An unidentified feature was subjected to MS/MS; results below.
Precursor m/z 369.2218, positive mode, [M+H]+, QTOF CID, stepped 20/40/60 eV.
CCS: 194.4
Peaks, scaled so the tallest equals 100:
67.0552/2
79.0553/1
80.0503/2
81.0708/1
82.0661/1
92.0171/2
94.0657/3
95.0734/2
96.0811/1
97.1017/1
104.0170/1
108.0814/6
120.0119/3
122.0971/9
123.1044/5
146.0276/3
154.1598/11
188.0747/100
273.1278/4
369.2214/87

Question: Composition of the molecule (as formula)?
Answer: C19H32N2O3S
Question: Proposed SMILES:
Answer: CC1CCC(N(C(=O)CN2CCS(=O)(=O)CC2C2CC2)C2CC2)CC1
Question: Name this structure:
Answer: N-cyclopropyl-2-(3-cyclopropyl-1,1-dioxo-1lambda6-thiomorpholin-4-yl)-N-(4-methylcyclohexyl)acetamide
